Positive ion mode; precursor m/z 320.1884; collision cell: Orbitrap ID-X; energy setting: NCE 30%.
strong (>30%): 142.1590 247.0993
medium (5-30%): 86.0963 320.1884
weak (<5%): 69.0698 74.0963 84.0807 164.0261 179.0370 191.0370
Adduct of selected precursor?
[M+H]+
Neutral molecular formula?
C18H26ClN3
Determine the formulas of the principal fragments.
247.0993 C14H16ClN2+; 142.1590 C9H20N+; 86.0963 C5H12N+
Compound:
Chloroquine
Enter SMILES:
c1(NC(C)CCCN(CC)CC)ccnc2cc(Cl)ccc12
